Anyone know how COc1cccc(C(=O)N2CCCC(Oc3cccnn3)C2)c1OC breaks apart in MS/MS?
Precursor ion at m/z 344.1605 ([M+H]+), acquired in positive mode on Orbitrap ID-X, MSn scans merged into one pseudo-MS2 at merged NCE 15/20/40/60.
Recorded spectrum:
mz = [51.023, 65.038, 66.046, 77.038, 92.026, 95.049, 107.013, 121.028, 122.036, 150.031, 165.055, 248.128]
intensity = [6, 8, 6, 10, 11, 11, 5, 19, 35, 6, 100, 56]
ann = ["C4H3+", "C5H5+", "C5H6+", "C6H5+", "C6H4O+", "C6H7O+", "C6H3O2+", "C7H5O2+", "C7H6O2+", "C8H6O3+", "C9H9O3+", "C14H18NO3+"]
